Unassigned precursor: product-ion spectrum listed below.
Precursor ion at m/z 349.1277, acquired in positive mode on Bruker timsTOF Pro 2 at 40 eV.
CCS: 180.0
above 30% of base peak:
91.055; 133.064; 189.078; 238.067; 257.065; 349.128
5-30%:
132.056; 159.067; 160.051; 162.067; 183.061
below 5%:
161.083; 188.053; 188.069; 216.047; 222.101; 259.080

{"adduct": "[M+H]+", "formula": "C17H15F3N4O", "smiles": "Cn1cnc2cc(C(=O)N(Cc3ccccc3)CC(F)(F)F)cnc21"}
